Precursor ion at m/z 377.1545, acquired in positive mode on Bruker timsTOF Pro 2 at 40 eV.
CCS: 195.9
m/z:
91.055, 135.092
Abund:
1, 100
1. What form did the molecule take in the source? [M+H]+
2. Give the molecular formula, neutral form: C19H22ClFN4O
3. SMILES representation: C(=O)(c1ccc(Cl)cc1F)N1CCN(Cc2cc3n(n2)CCCC3)CC1
